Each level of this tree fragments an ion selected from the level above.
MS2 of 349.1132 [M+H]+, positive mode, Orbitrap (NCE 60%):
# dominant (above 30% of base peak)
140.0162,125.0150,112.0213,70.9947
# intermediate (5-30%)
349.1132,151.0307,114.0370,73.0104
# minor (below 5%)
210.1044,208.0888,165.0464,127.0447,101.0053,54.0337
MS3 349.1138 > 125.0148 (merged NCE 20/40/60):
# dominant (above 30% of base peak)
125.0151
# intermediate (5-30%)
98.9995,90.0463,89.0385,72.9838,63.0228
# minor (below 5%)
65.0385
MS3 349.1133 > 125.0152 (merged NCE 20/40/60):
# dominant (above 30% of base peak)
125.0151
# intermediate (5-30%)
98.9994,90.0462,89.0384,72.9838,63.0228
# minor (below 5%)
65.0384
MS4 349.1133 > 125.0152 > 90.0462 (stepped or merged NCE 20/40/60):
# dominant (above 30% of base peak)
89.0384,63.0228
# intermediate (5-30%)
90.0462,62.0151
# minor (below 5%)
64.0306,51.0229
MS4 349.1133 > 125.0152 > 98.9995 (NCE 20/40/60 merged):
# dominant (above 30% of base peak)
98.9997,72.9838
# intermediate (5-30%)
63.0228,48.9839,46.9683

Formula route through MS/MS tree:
C18H22ClN2OS+ -(C11H16N2OS)-> C7H6Cl+ -(Cl)-> C7H6+
C18H22ClN2OS+ -(C11H16N2OS)-> C7H6Cl+ -(C2H2)-> C5H4Cl+
Formula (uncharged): C18H21ClN2OS
SMILES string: Cc1nc(C)c(C(=O)N2CCCCC(c3ccc(Cl)cc3)C2)s1
